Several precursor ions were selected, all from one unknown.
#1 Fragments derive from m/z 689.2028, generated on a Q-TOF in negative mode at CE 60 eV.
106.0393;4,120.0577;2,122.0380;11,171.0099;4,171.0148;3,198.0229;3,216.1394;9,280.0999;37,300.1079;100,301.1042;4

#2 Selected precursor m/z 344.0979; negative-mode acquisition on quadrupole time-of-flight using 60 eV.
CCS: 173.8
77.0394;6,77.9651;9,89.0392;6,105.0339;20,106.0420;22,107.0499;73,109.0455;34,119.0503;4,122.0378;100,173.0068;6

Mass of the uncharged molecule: 345.1050 from 689.2028 as [2M-H]-, 345.1052 from 344.0979 as [M-H]-.
Formula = C15H20FNO5S
Fragments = from the [2M-H]- precursor, 300.1079 C14H19FNO3S-
Smiles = Cc1cc(C(=O)O)c(F)c(S(=O)(=O)N2CC(C)C(C)(CO)C2)c1
Name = 2-fluoro-3-{[3-(hydroxymethyl)-3,4-dimethylpyrrolidin-1-yl]sulfonyl}-5-methylbenzoic acid
